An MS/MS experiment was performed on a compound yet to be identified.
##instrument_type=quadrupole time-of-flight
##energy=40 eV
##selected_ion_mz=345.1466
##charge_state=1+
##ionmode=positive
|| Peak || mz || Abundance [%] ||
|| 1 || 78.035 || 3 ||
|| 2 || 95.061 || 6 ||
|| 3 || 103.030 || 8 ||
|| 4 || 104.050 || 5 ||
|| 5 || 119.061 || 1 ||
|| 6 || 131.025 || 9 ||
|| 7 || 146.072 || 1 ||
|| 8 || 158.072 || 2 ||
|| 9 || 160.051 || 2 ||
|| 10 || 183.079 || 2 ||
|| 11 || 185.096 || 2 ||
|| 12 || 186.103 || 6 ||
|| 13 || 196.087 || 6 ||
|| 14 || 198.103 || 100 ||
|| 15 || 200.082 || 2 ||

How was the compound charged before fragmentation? [M+H]+. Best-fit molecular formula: C19H16N6O. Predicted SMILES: N#Cc1ccc(C(=O)N2CCCC2c2nc(-c3ccccc3)n[nH]2)nc1.
